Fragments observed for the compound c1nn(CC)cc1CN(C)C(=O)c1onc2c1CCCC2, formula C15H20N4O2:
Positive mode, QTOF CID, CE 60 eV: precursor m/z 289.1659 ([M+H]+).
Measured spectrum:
(81.0449 1.00)(C4H5N2+) (109.0763 0.22)(C6H9N2+) (138.1028 0.09)(C7H12N3+) (110.0753 0.08) (80.0134 0.06)(C4H2NO+) (150.0548 0.03)(C8H8NO2+) (95.0604 0.02)(C5H7N2+) (82.0651 0.02)(C5H8N+)
(68.0496 0.02)(C4H6N+)
